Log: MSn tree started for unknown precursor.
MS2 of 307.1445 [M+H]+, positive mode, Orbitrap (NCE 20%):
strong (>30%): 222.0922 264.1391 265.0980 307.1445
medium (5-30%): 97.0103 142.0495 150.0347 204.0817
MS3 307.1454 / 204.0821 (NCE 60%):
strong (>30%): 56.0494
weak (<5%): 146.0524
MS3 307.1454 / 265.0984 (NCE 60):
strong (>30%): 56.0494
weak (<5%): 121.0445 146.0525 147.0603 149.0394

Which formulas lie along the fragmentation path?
C16H20FN2O3+, minus C4H9NO2 gives C12H11FNO+
C16H20FN2O3+, minus C3H6 gives C13H14FN2O3+
Formula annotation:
C16H19FN2O3
Structure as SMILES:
CC1=C(C(=O)OC(C)C)C(c2ccccc2F)NC(=O)N1C
